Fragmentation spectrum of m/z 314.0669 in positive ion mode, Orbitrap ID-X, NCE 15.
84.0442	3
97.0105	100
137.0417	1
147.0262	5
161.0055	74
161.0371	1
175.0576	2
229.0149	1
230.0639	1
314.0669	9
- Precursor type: [M+H]+
- Possible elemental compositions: C10H17Cl2N3O4 (0.0 ppm), C17H15NOS2 (+0.4 ppm), C11H13Cl2N7 (-4.2 ppm); 31 CHNOPSFCl formulas within 5 ppm
- Formula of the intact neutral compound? C17H15NOS2
- Which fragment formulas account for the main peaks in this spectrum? 161.0055 C9H5OS+; 97.0105 C5H5S+
- Molecular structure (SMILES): O=C(c1cc2ccccc2s1)N(Cc1ccsc1)C1CC1
